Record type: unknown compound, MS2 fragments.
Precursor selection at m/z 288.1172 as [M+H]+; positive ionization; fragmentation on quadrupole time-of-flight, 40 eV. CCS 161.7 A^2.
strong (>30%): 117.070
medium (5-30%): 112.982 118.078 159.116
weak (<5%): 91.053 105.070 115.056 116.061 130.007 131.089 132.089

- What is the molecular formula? C15H17N3OS
- What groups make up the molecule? amide; benzene ring
- Elucidated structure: CC1CCCc2ccccc2C1NC(=O)c1cnsn1
